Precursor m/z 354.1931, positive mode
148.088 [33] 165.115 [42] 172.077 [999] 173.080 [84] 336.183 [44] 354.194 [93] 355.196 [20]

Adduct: [M+H]+
Candidate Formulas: C14H26F3N5S (-0.8 ppm), C19H23N5O2 (+1.8 ppm), C16H27ClF3N3 (+3.6 ppm), C18H27NO6 (+5.6 ppm), C16H29F2NO3S (+6.2 ppm); 35 CHNOPSFCl formulas within 10 ppm
Formula: C19H23N5O2
Fragments: 336.183 C19H22N5O+; 172.077 C11H10NO+; 165.115 C8H13N4+; 148.088 C8H10N3+
Neutral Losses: H2O (water) to 336.183
Smiles: c1c(C(=O)NCC2CC(c3nnc[nH]3)CC2O)c2ccccc2n1CC
Instrument: Bruker timsTOF Pro 2
Collision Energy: 20 eV
Ccs: 191.6
